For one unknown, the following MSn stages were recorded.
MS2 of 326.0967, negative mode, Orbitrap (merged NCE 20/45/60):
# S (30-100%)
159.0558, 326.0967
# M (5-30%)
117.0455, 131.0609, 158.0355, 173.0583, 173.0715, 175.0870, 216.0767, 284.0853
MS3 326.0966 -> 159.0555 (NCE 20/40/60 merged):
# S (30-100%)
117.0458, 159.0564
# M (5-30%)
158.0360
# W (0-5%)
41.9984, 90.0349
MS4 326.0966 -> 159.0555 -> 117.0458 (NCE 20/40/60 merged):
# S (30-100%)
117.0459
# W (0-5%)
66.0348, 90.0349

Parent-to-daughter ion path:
C17H16N3O2S- -(C8H9NOS)-> C9H7N2O- -(C2H2O)-> C7H5N2-
Q: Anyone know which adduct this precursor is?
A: [M-H]-
Q: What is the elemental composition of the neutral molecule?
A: C17H17N3O2S
Q: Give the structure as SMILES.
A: CC(=O)Nc1ccc(C2=NN(C(C)=O)C(c3cccs3)C2)cc1
